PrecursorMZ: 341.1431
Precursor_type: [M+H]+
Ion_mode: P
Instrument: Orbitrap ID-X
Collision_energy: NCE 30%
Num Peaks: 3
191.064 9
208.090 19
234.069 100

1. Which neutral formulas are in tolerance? C18H20N4OS (+0.1 ppm), C10H21F5N4OS (+0.6 ppm), C10H16N10O4 (+0.7 ppm), C13H20F4N4S (+3.9 ppm), C17H24O5S (+4.1 ppm); 30 CHNOPSFCl formulas within 5 ppm
2. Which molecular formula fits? C18H20N4OS
3. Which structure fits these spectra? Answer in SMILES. Cc1ccccc1NC(=O)NCCc1nc(-c2cccs2)cn1C
